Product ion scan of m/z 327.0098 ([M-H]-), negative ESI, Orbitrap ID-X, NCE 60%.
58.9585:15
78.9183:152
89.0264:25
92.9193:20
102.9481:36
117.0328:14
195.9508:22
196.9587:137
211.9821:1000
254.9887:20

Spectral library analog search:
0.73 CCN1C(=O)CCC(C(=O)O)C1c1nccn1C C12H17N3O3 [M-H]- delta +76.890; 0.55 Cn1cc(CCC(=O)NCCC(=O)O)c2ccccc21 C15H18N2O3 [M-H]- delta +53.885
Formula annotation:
C11H13BrN4O3
Precursor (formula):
C11H12BrN4O3-
How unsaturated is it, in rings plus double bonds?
7
Candidate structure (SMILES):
CC(C)c1nn2cnn(CCC(=O)O)c(=O)c2c1Br
